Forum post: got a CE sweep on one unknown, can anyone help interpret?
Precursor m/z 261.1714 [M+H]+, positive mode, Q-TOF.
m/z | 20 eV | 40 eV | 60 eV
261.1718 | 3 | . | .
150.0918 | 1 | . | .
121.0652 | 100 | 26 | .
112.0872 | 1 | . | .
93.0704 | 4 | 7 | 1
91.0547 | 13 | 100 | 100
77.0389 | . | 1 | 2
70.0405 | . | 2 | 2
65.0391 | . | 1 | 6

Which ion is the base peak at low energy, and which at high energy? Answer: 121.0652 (C8H9O+) and 91.0547 (C7H7+), respectively.
Peak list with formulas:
121.0652 C8H9O+, 91.0547 C7H7+
Which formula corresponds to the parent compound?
C14H20N4O
Which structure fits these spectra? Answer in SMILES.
COc1ccccc1CNCc1ncnn1C(C)C
